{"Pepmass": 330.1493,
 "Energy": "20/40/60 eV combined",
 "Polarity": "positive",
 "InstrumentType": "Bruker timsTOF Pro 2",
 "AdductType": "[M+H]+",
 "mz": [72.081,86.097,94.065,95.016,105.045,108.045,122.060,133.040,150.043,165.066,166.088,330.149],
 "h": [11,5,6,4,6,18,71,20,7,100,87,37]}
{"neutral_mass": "329.1409", "precursor_ion": "C14H24N3O4S+", "fragments": "165.066 C8H9N2O2+, 133.040 C7H5N2O+, 122.060 C7H8NO+", "formula": "C14H23N3O4S", "rdbe": "5", "groups": "methoxy, urea, pyridine", "smiles": "CCN(C(=O)NCc1ccc(OC)nc1)C(C)CS(C)(=O)=O"}
